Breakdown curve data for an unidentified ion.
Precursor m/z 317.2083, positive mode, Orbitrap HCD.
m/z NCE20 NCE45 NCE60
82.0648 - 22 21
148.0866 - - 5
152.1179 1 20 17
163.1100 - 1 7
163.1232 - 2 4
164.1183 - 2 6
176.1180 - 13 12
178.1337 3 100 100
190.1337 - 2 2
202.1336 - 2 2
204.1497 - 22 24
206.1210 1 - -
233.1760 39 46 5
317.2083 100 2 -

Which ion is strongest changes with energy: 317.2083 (C16H25N6O+) at the low end, 178.1337 (C10H16N3+) at the high end.
ADDUCT	[M+H]+
FRAGMENTS	233.1760 C13H21N4+; 204.1497 C12H18N3+; 178.1337 C10H16N3+; 176.1180 C10H14N3+; 152.1179 C8H14N3+; 82.0648 C5H8N+
FORMULA	C16H24N6O
SMILES	CCc1c(C)nc(C)nc1N1CCN(Cc2nnc(C)o2)CC1
